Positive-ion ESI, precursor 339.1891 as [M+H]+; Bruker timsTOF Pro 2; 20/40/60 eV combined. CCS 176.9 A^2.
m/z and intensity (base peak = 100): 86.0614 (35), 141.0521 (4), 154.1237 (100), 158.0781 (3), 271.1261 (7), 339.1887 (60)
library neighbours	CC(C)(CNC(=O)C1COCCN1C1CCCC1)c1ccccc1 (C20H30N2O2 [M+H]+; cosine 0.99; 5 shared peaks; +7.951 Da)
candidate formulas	C16H29F2O3P (-1.2 ppm), C18H24F2N2O2 (+3.7 ppm), C11H27N6O4P (-3.9 ppm), C14H31N2O3PS (+7.5 ppm), C11H21F3N8O (+8.2 ppm); 33 CHNOPSFCl formulas within 10 ppm
formula	C18H24F2N2O2
fragments	271.1261 C13H17F2N2O2+, 158.0781 C8H10F2N+, 154.1237 C9H16NO+, 141.0521 C8H7F2+, 86.0614 C4H8NO+
rdbe	7
smiles	O=C(NCCc1c(F)cccc1F)C1COCCN1C1CCCC1
name	4-cyclopentyl-N-[2-(2,6-difluorophenyl)ethyl]morpholine-3-carboxamide
